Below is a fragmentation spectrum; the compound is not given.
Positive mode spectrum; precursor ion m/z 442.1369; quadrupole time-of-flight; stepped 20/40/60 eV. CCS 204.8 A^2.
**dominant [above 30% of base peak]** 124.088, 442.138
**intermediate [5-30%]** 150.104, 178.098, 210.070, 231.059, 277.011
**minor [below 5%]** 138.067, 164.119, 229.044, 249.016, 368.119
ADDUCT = [M+H]+
PRECURSOR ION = C21H24N5O2S2+
FORMULA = C21H23N5O2S2
RDBE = 13
SMILES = C=CCn1c(SC2CCN(c3cc(C)nn3C)C2=O)nc2sc3c(c2c1=O)CCC3
